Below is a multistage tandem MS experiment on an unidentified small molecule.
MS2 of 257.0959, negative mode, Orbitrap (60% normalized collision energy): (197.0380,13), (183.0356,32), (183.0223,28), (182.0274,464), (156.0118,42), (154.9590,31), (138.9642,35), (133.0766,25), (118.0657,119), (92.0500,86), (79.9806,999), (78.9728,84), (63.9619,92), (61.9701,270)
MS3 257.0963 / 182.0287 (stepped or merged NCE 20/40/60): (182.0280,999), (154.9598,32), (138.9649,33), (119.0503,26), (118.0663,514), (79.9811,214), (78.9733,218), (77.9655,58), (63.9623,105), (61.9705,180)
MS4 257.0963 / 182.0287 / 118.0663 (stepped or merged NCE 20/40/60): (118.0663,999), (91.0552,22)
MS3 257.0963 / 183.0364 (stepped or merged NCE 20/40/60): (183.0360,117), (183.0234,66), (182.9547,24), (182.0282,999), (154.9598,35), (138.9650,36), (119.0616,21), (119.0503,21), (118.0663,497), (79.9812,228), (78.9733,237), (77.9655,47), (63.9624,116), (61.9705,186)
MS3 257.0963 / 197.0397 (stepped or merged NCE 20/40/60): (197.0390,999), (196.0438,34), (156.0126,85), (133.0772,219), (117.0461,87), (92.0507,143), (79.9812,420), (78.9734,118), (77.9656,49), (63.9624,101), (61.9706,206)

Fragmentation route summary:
C11H17N2O3S-, minus C3H9NO gives C8H8NO2S-, minus O2S gives C8H8N-
C11H17N2O3S-, minus C3H8NO gives C8H9NO2S-
C11H17N2O3S-, minus C3H8O gives C8H9N2O2S-
adduct: [M-H]-
formula: C11H18N2O3S
smiles: CC(O)CNC(C)c1cccc(S(N)(=O)=O)c1
name: 3-[1-(2-hydroxypropylamino)ethyl]benzenesulfonamide
